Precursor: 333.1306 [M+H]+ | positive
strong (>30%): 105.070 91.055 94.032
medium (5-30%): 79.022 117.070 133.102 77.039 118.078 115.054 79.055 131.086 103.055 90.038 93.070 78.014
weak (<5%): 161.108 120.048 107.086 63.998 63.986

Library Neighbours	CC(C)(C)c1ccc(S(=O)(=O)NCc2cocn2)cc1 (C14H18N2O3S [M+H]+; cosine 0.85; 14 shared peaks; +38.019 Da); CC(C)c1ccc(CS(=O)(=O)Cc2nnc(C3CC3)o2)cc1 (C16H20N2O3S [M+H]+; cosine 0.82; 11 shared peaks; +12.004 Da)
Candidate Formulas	C14H24N2O3S2 (+1.5 ppm), C9H19F3N6O2S (-2.7 ppm), C9H16F4N6O3 (+4.0 ppm), C12H21N4O5P (-4.9 ppm); 69 CHNOPSFCl formulas within 10 ppm
Formula	C14H24N2O3S2
Fragments	133.102 C10H13+; 117.070 C9H9+; 94.032 C2H8NOS+
Groups	sulfonamide, benzene ring
Smiles	O=S(=O)(NCCN=S(C)(C)=O)c1ccc(C(C)(C)C)cc1
Name	{[2-(4-tert-butylbenzenesulfonamido)ethyl]imino}dimethyl-lambda6-sulfanone
Instrument	Bruker timsTOF Pro 2
Collision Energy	60 eV
Ccs	183.2
